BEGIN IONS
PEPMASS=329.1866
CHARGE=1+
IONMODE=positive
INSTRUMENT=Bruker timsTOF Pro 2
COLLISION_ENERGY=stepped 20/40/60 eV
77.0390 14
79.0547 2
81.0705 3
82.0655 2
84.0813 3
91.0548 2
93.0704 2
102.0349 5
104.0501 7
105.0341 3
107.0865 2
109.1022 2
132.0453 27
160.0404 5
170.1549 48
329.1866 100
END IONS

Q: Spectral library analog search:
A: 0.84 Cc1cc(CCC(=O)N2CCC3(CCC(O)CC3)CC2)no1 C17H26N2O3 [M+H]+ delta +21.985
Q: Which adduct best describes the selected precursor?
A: [M+H]+
Q: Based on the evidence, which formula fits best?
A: C19H24N2O3
Q: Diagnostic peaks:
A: 84.0813 = tetrahydropyridinium (piperidine type); 77.0390 = phenyl
Q: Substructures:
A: amide; benzene ring; piperidine
Q: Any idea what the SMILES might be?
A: c1cccc2c(CC(=O)N3CCC(C4CCOCC4)CC3)noc12
